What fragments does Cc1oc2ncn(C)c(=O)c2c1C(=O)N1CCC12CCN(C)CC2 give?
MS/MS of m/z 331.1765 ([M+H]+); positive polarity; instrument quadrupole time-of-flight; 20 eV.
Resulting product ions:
M/Z       rel_int   ion
=============================
331.1774  1.00      C17H23N4O3+
220.0722  0.76      C10H10N3O3+
124.1127  0.35      C8H14N+
191.0457  0.26      C9H7N2O3+
288.1350  0.17      C15H18N3O3+
208.0723  0.11      C9H10N3O3+
209.0625  0.03
Collision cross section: 176.1
